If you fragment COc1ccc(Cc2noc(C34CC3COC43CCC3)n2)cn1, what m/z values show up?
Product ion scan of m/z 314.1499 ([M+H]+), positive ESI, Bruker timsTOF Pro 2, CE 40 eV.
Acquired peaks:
94.0657(7) = C6H8N+|95.0495(2) = C6H7O+|108.0448(8) = C6H6NO+|122.0605(100) = C7H8NO+|123.0567(17) = C6H7N2O+|134.0481(2) = C7H6N2O+|149.0714(24) = C8H9N2O+|164.0823(7) = C8H10N3O+|165.0667(20) = C8H9N2O2+|244.1084(23) = C13H14N3O2+|256.1085(6) = C14H14N3O2+|258.1241(18) = C14H16N3O2+|286.1191(17) = C15H16N3O3+|314.1504(19) = C17H20N3O3+
Ion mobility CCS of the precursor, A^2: 181.3
